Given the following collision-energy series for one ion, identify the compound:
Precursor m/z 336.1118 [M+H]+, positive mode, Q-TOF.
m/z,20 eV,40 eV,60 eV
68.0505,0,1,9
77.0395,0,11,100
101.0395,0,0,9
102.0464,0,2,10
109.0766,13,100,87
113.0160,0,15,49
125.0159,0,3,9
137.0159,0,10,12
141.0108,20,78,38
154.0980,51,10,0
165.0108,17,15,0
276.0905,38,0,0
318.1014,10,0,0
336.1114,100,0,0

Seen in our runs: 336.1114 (C16H19ClN3O3+) tops the low-energy scan, 77.0395 (C6H5+) tops the high-energy scan.
Neutral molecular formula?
C16H18ClN3O3
Inferred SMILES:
Cc1cc(C)n(CC(=O)NC(CC(=O)O)c2ccccc2Cl)n1
